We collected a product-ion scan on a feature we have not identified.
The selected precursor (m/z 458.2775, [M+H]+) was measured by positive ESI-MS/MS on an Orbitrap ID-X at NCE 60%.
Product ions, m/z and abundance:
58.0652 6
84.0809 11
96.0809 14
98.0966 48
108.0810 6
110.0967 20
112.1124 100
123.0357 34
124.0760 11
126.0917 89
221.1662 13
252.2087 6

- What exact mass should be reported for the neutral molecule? 457.2689
- Precursor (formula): C24H36N5O4+
- m/z 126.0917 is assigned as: C7H12NO+
- Lost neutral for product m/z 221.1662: C11H15N3O3
- Identify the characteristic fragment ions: 84.0809 = tetrahydropyridinium (piperidine type)
- Which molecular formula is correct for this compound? C24H35N5O4
- What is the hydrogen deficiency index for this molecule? 10
- SMILES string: CCN1CCCC1CNC(=O)C1CCN(Cc2nc(-c3ccc(OC)c(OC)c3)no2)CC1
